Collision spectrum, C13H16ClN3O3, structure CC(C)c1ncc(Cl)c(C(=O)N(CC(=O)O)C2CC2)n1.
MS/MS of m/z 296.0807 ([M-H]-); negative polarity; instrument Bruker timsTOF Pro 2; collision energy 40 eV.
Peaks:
5-30%:
186.105 155.041 170.071 188.122 157.063 173.095
>30%:
169.055
Collision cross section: 168.4
